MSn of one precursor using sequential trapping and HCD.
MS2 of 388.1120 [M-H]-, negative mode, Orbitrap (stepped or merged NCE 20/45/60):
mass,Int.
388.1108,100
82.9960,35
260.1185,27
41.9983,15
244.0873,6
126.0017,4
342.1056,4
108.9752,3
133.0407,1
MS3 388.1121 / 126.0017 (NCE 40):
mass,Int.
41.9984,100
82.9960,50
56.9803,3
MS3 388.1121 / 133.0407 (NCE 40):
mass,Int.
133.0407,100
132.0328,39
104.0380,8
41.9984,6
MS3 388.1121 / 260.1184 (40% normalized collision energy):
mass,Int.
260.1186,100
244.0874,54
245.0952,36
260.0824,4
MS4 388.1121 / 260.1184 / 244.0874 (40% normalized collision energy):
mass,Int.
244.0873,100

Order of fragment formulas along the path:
C22H18N3O2S-, minus C17H14N2O gives C5H4NOS-
C22H18N3O2S-, minus C5H4O2S gives C17H14N3-, minus CH4 gives C16H10N3-
Formula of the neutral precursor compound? C22H19N3O2S. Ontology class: Anilides. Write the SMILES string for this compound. CC(C)c1ccc(NC(=O)c2cccs2)c(-c2nc3ccccc3[nH]c2=O)c1.
